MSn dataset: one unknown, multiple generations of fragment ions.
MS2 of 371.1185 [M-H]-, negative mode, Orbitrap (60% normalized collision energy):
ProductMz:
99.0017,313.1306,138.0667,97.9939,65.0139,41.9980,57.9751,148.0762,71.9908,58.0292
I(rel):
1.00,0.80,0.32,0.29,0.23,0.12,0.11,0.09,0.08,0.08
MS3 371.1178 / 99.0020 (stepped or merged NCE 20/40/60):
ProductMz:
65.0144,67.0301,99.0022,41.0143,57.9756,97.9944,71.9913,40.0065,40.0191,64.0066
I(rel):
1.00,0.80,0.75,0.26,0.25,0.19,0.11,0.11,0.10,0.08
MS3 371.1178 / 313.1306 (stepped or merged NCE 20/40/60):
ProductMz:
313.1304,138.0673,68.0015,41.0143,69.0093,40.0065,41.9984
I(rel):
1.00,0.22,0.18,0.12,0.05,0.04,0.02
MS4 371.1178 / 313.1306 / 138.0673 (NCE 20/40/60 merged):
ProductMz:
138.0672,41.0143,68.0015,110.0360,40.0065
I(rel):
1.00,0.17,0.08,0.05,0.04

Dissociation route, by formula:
C18H19N4O3S-, minus C15H16N2O3 gives C3H3N2S-
C18H19N4O3S-, minus C2H2S gives C16H17N4O3-
Candidate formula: C18H20N4O3S. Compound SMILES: CC(=O)NCc1ccc(C(=O)N2CCCC2C(=O)Nc2nccs2)cc1.
